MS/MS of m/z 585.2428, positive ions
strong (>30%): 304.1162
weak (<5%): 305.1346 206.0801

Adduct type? [2M+Na]+
Neutral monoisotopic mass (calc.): 281.1263
Determine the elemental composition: C14H19NO5
Write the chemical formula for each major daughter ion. 304.1162 C14H19NNaO5+
Groups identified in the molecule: ester; amide; alcohol; methoxy; furan
Putative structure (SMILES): COC(=O)c1cc(CN(C)C(=O)C2(CO)CC2)oc1C
Instrument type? Bruker timsTOF Pro 2
CE: 60 eV
Collision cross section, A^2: 226.7
